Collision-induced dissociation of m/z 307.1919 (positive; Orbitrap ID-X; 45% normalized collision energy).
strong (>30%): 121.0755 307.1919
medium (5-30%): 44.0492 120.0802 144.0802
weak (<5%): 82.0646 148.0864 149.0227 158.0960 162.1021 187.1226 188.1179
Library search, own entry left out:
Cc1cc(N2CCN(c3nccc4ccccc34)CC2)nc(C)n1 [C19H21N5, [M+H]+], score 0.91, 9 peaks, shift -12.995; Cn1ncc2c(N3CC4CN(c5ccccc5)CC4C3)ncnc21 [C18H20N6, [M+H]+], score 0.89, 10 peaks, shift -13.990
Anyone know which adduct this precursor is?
[M+H]+
Formulas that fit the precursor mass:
C19H22N4 (+0.6 ppm), C9H20F2N10 (+1.9 ppm), C16H23FN4O (-3.2 ppm); 8 CHNOPSFCl formulas within 5 ppm
Which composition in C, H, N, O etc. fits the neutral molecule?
C19H22N4
Which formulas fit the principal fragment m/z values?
187.1226 C12H15N2+; 158.0960 C11H12N+; 144.0802 C10H10N+; 121.0755 C7H9N2+; 120.0802 C8H10N+; 44.0492 C2H6N+
SMILES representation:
c1ccc(N2CC3CN(c4cc(C5CC5)ncn4)CC3C2)cc1
Compound:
4-cyclopropyl-6-{5-phenyl-octahydropyrrolo[3,4-c]pyrrol-2-yl}pyrimidine
